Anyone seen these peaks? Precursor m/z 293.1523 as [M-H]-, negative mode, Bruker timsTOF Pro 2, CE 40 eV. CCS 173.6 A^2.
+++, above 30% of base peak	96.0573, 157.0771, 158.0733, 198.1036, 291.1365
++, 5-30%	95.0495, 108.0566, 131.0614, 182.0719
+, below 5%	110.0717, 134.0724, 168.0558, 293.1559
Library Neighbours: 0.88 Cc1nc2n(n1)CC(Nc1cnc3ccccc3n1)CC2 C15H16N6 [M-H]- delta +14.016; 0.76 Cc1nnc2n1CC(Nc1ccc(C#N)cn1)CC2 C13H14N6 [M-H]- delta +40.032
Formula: C16H18N6
Fragments: 158.0733 C9H8N3-, 157.0771 C10H9N2-, 96.0573 C4H6N3-
Groups: benzene ring
Smiles: Cc1nc2n(n1)CC(Nc1nc3ccccc3nc1C)CC2
